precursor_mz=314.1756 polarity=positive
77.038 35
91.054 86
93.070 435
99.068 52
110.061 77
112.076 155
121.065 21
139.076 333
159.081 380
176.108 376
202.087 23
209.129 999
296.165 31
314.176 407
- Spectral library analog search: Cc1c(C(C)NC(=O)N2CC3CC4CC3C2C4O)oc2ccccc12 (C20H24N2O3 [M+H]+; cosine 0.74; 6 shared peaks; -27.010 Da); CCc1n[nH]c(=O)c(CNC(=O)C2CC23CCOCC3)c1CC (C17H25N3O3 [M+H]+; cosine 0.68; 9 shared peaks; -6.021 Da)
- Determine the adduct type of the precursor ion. [M+H]+
- Determine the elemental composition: C19H23NO3
- Neutral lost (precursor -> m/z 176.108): C8H10O2
- Fingerprint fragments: 91.054 = benzyl/tropylium, 77.038 = phenyl
- What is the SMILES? C#CCOc1ccc(CCNC(=O)C2CC23CCOCC3)cc1
- Instrument: Bruker timsTOF Pro 2
- Energy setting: 20 eV
- CCS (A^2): 172.5
